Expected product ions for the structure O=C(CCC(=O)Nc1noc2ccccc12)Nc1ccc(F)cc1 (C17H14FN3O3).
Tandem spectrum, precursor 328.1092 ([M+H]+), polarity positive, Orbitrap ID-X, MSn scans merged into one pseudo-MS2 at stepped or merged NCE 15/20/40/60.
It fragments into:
big peaks (>30%): 110.0400 138.0349 194.0611 217.0609 | mid-size peaks (5-30%): 83.0291 135.0551 166.0663 189.0658
